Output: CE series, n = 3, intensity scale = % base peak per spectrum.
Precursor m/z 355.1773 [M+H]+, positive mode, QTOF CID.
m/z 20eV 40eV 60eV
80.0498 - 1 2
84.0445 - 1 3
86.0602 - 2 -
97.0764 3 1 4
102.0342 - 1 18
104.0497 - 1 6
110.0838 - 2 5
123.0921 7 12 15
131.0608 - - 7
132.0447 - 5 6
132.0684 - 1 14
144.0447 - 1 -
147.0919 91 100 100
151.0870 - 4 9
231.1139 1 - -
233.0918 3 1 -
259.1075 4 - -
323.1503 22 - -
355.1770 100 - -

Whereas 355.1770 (C19H23N4O3+) is the most intense fragment under gentle conditions, 147.0919 (C9H11N2+) prevails under harsh ones.
Question: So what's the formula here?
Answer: C19H22N4O3
Question: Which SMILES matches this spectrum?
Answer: COC1CC(c2nc(C)c(C)[nH]2)N(C(=O)COc2ccc(C#N)cc2)C1
Question: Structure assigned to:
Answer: 4-{2-[(2S,4R)-2-(4,5-dimethyl-1H-imidazol-2-yl)-4-methoxypyrrolidin-1-yl]-2-oxoethoxy}benzonitrile
